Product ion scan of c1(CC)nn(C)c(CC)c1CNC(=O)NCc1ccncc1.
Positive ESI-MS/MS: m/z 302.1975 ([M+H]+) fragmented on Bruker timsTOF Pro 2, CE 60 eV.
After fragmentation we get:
70.066(0.04);80.050(0.13) "C5H6N+";81.057(0.05);82.066(0.09);83.061(0.13);
93.058(0.24) "C6H7N+";94.065(0.08) "C6H8N+";107.062(0.11) "C6H7N2+";108.069(0.07) "C6H8N2+";108.081(0.07) "C7H10N+";
109.076(0.14) "C6H9N2+";111.092(0.19) "C6H11N2+";121.077(0.50) "C7H9N2+";123.092(1.00) "C7H11N2+";135.055(0.17) "C7H7N2O+";
135.092(0.54) "C8H11N2+";136.100(0.50) "C8H12N2+";139.124(0.22) "C8H15N2+";151.124(0.96) "C9H15N2+"
CCS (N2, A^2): 172.2
